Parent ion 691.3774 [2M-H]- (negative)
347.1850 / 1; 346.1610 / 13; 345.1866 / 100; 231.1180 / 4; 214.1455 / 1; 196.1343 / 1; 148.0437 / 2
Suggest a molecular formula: C16H30N2O4S. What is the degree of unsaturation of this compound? 3. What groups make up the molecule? carboxylic acid; tertiary amine; sulfonamide; piperidine. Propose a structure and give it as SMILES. CC(C)(CCN1CCCC(S(=O)(=O)NC2CCCC2)C1)C(=O)O. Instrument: Bruker timsTOF Pro 2. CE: 20/40/60 eV combined. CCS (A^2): 250.3.
